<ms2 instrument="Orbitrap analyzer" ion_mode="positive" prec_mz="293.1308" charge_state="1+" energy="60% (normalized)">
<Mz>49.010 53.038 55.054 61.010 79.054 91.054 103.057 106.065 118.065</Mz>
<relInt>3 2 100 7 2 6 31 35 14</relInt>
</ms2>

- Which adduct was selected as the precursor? [M+H]+
- Best-fit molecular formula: C15H20N2O2S
- What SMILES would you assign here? c12ccccc1NC(=O)CN(C(=O)C(C)(C)CSC)C2
